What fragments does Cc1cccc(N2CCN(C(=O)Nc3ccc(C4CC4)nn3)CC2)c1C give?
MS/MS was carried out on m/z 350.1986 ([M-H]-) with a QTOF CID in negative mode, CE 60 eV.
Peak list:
strong (>30%): 134.073 [C7H8N3-]
medium (5-30%): 107.061 [C6H7N2-] 120.080 130.066 [C9H8N-] 160.052 [C8H6N3O-]
CCS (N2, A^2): 202.8
